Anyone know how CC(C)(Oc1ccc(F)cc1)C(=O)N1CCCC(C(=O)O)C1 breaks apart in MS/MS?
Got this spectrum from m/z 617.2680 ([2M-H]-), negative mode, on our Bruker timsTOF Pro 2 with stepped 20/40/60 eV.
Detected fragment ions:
mz | rel. int. | assignment
----- | ----- | -----
308.130 | 1.000 | C16H19FNO4-
196.098 | 0.021 | C10H14NO3-
178.103 | 0.256 | C11H13FN-
111.025 | 0.061 | C6H4FO-
CCS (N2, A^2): 242.4
